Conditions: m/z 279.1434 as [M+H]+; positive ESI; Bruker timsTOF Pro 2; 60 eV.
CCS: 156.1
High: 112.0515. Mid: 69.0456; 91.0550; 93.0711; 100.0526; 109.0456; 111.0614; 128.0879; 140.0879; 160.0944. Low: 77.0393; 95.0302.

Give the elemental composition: C11H17F3N4O. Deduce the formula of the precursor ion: C11H18F3N4O+. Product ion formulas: 160.0944 C8H12F2N+, 128.0879 C7H11FN+, 112.0515 C4H6N3O+, 100.0526 C3H6N3O+. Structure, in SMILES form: Cn1nc(CN2CCC(C(F)(F)F)C2(C)C)[nH]c1=O.
